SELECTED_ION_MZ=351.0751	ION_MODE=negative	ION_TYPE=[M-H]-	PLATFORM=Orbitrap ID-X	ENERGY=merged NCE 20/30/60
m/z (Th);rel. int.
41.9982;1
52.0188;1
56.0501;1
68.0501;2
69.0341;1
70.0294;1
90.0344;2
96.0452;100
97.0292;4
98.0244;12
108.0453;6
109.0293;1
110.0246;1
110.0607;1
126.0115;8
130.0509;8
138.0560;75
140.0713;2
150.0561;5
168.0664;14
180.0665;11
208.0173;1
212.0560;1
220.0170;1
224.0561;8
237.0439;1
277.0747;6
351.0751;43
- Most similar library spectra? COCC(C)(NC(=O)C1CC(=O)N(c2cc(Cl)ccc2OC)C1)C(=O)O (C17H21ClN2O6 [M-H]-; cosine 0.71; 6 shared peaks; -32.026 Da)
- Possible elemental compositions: C16H17ClN2O5 (-0.6 ppm), C12H21ClF3O4P (+1.6 ppm), C10H17F5N4S2 (+2.5 ppm); 59 CHNOPSFCl formulas within 5 ppm
- Formula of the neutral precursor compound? C16H17ClN2O5
- Peak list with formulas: 180.0665 C9H10NO3-, 168.0664 C8H10NO3-, 138.0560 C7H8NO2-, 98.0244 C4H4NO2-, 96.0452 C5H6NO-
- Please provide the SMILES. O=C(NC1(C(=O)O)CCOC1)C1CC(=O)N(c2ccccc2Cl)C1
